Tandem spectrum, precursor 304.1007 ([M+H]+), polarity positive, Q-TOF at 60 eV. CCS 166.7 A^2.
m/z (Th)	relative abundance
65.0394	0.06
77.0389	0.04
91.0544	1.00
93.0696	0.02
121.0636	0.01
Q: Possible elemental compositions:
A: C16H17NO3S (+1.7 ppm), C8H21N3O5S2 (+3.8 ppm), C11H18ClN5OS (+4.5 ppm), C17H10FN5 (+4.6 ppm), C10H17ClF3N3O2 (-9.0 ppm); 45 CHNOPSFCl formulas within 10 ppm
Q: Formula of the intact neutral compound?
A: C16H17NO3S
Q: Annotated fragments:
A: 91.0544 C7H7+, 77.0389 C6H5+, 65.0394 C5H5+
Q: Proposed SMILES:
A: COc1ccccc1CNC(=O)CSc1ccc(O)cc1
